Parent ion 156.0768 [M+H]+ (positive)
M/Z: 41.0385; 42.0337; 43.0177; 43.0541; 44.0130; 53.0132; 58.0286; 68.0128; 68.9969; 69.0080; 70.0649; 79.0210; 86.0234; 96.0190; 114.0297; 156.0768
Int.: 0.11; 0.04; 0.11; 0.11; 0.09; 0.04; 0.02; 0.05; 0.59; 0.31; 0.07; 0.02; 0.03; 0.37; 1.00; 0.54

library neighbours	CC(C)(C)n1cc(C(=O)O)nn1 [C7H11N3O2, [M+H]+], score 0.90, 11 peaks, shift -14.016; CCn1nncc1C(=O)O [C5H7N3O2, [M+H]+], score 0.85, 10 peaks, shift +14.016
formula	C6H9N3O2
groups	carboxylic acid
smiles	CC(C)n1cc(C(=O)O)nn1
instrument	Orbitrap ID-X
collision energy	stepped or merged NCE 20/30/60
